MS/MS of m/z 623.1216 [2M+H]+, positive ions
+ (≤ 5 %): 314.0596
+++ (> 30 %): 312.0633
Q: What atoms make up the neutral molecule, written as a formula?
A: C14H14ClNO5
Q: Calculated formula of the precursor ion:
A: C28H29Cl2N2O10+
Q: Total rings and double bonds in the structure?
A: 8
Q: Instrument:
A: Bruker timsTOF Pro 2
Q: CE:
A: 20 eV
Q: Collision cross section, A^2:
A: 228.5
